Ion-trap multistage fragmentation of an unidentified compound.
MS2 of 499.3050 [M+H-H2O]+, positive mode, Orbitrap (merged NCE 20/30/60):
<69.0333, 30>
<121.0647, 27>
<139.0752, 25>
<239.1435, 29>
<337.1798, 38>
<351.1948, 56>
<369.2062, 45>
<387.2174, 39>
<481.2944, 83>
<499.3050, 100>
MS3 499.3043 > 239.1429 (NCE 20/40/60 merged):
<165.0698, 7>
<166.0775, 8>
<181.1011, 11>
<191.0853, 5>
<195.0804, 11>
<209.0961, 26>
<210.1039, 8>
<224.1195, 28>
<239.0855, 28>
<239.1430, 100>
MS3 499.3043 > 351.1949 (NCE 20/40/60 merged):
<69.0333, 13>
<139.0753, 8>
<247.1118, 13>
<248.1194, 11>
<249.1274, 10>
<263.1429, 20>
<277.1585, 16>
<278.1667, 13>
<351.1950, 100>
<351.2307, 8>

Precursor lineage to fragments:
C30H43O6+ -(C13H24O5)-> C17H19O+
C30H43O6+ -(C7H16O3)-> C23H27O3+
Predicted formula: C30H44O7. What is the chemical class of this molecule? Lipids and lipid-like molecules / Prenol lipids. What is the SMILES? CC(CC(=O)CC(C)C1CC(=O)C2(C)C3=C(C(=O)CC12C)C1(C)CCC(O)C(C)(C)C1CC3O)C(=O)O. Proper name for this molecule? Ganoderic acid B. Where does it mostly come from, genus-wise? Ganoderma.
